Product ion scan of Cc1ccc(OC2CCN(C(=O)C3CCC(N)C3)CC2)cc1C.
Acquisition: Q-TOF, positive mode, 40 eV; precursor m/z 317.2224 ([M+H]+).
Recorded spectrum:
67.0543 11 C5H7+
69.0702 10 C5H9+
84.0810 100 C5H10N+
110.0601 2 C6H8NO+
112.0759 47 C6H10NO+
123.0801 2 C8H11O+
135.0807 2 C9H11O+
206.1543 18 C13H20NO+
CCS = 189.7
